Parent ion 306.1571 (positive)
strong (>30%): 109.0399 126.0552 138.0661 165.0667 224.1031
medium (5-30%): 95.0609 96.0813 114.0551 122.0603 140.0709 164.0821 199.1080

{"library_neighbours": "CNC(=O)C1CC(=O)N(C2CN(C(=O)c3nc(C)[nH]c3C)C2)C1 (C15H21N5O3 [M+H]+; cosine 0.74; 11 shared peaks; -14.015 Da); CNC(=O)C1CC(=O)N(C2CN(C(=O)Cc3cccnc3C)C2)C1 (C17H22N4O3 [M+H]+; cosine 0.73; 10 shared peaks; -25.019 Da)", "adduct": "[M+H]+", "neutral_mass": "305.1488", "formula": "C14H19N5O3", "fragments": "224.1031 C10H14N3O3+, 165.0667 C8H9N2O2+, 138.0661 C6H8N3O+, 126.0552 C6H8NO2+, 109.0399 C5H5N2O+", "smiles": "CNC(=O)C1CC(=O)N(C2CN(C(=O)c3ccnn3C)C2)C1", "instrument": "Bruker timsTOF Pro 2", "collision_energy": "40 eV", "ccs": "173.4"}
